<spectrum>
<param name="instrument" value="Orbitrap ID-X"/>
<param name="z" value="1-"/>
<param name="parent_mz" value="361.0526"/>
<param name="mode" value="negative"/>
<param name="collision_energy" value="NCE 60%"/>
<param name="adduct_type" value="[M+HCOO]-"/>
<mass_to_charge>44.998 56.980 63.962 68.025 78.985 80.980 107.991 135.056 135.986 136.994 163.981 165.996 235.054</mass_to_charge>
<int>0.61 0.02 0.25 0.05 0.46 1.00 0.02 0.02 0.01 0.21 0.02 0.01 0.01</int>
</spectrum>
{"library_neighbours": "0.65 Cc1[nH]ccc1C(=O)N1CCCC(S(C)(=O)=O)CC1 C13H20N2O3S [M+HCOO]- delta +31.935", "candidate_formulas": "C9H14F2N2O6S (+1.1 ppm), C12H16N2O4S2 (-2.4 ppm), C20H12O2S (-4.4 ppm); 40 CHNOPSFCl formulas within 5 ppm", "formula": "C12H16N2O4S2", "fragments": "136.994 C6H3NOS-; 80.980 C4HS-; 78.985 CH3O2S-; 63.962 O2S-", "smiles": "N(CC(=O)N1CCCC1)C(=O)c1csc(S(C)(=O)=O)c1"}
